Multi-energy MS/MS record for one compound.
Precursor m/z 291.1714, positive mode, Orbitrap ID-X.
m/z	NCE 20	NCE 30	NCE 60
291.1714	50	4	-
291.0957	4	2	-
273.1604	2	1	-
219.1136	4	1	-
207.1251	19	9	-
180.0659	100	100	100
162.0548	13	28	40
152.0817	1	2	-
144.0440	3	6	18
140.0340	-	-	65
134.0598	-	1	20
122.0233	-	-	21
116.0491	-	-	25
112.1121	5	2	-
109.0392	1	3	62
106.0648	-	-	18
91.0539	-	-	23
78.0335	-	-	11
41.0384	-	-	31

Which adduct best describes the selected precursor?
[M+H]+
Give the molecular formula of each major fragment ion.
162.0548 C9H8NO2+; 144.0440 C9H6NO+; 134.0598 C8H8NO+; 122.0233 C6H4NO2+; 116.0491 C8H6N+; 109.0392 C5H5N2O+; 106.0648 C7H8N+; 78.0335 C5H4N+
Neutral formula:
C16H22N2O3
Canonical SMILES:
CC1CN(C(=O)c2cccn(C3CC3)c2=O)C(C)C(C)O1
